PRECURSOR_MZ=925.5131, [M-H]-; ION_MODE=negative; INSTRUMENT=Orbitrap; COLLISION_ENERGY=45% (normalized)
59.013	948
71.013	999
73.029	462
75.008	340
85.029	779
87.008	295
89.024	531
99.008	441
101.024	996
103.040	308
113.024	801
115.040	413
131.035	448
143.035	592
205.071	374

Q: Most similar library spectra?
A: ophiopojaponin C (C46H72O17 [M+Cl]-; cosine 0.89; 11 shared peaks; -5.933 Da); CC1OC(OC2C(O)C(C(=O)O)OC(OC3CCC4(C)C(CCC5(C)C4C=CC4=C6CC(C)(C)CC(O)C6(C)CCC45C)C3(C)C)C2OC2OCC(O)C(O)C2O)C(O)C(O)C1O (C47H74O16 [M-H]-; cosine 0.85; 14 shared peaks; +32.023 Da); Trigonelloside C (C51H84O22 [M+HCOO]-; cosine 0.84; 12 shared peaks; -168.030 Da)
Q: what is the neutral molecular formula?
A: C48H78O17
Q: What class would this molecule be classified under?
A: Terpene glycosides
Q: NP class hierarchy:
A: Terpenoids; Triterpenoids
Q: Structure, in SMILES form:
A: CC1OC(OC2C(OC3C(OC4CCC5(C)C(CCC6(C)C5CC=C5C7CC(C)(C)CC(O)C7(C)CCC56C)C4(C)C)OC(C(=O)O)C(O)C3O)OC(CO)C(O)C2O)C(O)C(O)C1O
Q: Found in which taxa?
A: Pueraria montana, Abrus precatorius
